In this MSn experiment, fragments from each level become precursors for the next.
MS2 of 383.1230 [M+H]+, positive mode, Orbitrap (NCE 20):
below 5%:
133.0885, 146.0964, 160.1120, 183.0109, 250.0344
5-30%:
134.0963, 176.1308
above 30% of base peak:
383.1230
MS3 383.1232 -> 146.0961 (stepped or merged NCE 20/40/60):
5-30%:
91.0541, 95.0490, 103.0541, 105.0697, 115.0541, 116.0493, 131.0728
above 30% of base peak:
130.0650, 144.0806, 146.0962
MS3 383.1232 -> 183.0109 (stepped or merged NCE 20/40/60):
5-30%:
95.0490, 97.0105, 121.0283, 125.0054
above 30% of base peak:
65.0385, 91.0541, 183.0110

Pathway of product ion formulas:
C18H21F2N2O3S+ -(C8H9F2NO3S)-> C10H12N+
C18H21F2N2O3S+ -(C10H14F2N2)-> C8H7O3S+
formula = C18H20F2N2O3S
smiles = CN1CCN(S(=O)(=O)c2ccccc2OC(F)F)C(c2ccccc2)C1
